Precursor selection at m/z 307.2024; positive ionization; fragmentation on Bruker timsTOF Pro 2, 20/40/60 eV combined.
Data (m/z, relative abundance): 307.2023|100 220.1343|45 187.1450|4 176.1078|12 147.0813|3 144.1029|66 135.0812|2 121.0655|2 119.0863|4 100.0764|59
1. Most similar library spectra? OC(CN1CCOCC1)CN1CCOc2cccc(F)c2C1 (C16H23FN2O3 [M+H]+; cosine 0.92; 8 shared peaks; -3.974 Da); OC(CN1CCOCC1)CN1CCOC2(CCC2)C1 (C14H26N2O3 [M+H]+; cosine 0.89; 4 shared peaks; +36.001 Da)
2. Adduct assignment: [M+H]+
3. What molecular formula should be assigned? C17H26N2O3
4. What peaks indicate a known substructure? 100.0764 = methylene-morpholinium
5. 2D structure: C1COCCN1CC(O)CN1CCOc2ccc(C)cc2C1
6. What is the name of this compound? 1-(7-methyl-2,3,4,5-tetrahydro-1,4-benzoxazepin-4-yl)-3-(morpholin-4-yl)propan-2-ol
